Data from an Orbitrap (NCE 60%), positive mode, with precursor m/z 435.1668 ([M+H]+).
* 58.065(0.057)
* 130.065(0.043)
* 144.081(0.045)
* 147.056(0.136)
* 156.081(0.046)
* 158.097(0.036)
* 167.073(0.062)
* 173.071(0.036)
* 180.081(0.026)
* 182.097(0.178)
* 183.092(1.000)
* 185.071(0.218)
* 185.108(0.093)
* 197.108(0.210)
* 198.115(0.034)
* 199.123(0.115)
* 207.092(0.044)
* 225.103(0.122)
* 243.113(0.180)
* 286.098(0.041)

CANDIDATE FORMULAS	C23H22N4O5 (+1.2 ppm), C19H30O9S (-3.5 ppm), C24H29ClFO2P (+4.0 ppm); 99 CHNOPSFCl formulas within 5 ppm
FORMULA	C23H22N4O5
FRAGMENTS	243.113 C14H15N2O2+; 197.108 C13H13N2+; 185.071 C11H9N2O+; 183.092 C12H11N2+; 182.097 C13H12N+
NAME	Tryptoquivaline Q
SMILES	OC(=O)C(CC1(O)c2ccccc2N2C(=O)C(C)(C)NC21)n1cnc2ccccc2c1=O
